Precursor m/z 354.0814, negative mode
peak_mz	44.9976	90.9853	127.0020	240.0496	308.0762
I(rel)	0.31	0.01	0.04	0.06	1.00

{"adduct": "[M+HCOO]-", "neutral_mass": "309.0835", "candidate_formulas": "C15H16FNO3S (-1.0 ppm), C9H15F4NO6 (-1.1 ppm), C8H19ClF2N3O3P (+3.7 ppm); 23 CHNOPSFCl formulas within 5 ppm", "formula": "C15H16FNO3S", "fragments": "308.0762 C15H15FNO3S-; 240.0496 C11H11FNO2S-; 127.0020 C6H4FS-", "neutral_losses": "CH2O2 (formic acid from the adduct) to 308.0762", "groups": "amide, alcohol, thioether, benzene ring, furan, aryl fluoride", "smiles": "CC(O)(CNC(=O)CSc1ccc(F)cc1)c1ccco1", "instrument": "Orbitrap ID-X", "collision_energy": "15% (normalized)"}
